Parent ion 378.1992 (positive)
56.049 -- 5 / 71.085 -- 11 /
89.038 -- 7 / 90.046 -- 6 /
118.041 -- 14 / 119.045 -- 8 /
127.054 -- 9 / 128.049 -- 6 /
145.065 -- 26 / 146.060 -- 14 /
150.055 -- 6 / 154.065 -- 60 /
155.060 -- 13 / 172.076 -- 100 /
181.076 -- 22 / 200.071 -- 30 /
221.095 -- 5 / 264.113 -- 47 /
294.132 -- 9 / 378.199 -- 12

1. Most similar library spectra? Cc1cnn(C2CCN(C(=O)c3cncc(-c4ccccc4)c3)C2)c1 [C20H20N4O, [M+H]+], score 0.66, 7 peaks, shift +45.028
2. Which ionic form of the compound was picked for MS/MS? [M+H-2H2O]+
3. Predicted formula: C21H28BN3O5
4. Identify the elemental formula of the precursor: C21H25BN3O3+
5. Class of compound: Carboxylic acids and derivatives / Amino acids, peptides, and analogues
6. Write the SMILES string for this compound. CC(C)CC(NC(=O)C(NC(=O)c1cccc(-c2ccccc2)n1)C(C)O)B(O)O
7. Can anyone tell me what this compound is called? Delanzomib
8. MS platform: Orbitrap ID-X, MSn scans merged into one pseudo-MS2
9. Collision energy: stepped or merged NCE 20/30/40/60
